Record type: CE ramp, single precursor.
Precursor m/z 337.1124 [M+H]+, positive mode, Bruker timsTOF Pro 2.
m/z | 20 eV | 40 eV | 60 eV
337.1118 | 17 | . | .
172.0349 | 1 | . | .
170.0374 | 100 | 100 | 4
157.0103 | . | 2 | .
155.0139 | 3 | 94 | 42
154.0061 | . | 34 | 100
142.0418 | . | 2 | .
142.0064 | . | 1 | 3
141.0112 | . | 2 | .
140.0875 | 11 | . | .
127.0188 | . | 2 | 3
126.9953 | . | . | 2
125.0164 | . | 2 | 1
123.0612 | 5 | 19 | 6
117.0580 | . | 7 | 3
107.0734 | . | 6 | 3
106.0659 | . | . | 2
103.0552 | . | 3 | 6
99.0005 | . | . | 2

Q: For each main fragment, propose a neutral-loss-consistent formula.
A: 140.0875 C8H11FN+, 123.0612 C8H8F+
Q: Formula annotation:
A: C17H18ClFN2O2
Q: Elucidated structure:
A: COc1ccc(Cl)cc1NCC(=O)NCCc1ccc(F)cc1
